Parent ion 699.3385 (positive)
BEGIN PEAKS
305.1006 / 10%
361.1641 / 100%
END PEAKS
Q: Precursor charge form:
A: [2M+Na]+
Q: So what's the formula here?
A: C19H22N4O2
Q: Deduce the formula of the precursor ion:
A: C38H44N8NaO4+
Q: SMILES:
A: Cc1nn(C(C)(C)C)cc1C(=O)NCc1ncc(-c2ccccc2)o1
Q: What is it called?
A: 1-tert-butyl-3-methyl-N-[(5-phenyl-1,3-oxazol-2-yl)methyl]-1H-pyrazole-4-carboxamide
Q: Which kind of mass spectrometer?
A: Bruker timsTOF Pro 2
Q: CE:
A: 60 eV
Q: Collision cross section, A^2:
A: 274.4
